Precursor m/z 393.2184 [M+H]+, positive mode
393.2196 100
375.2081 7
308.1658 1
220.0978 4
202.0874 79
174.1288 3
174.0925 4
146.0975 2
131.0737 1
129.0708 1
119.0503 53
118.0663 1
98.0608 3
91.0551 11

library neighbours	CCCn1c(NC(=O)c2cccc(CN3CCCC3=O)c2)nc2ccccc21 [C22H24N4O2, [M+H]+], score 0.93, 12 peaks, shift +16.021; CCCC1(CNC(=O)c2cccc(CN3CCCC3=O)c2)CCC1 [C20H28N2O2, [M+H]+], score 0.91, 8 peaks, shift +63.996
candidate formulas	C24H28N2O3 (+2.9 ppm), C13H28N8O6 (-5.2 ppm), C17H25FN8O2 (+6.8 ppm), C14H32N8OS2 (-7.5 ppm); 62 CHNOPSFCl formulas within 10 ppm
formula	C24H28N2O3
groups	amide; lactam; alcohol; benzene ring; piperidine
smiles	c1cccc(C2CCN(C(=O)c3cccc(CN4CCCC4=O)c3)CC2CO)c1
instrument	Bruker timsTOF Pro 2
collision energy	20/40/60 eV combined
ccs	195.6
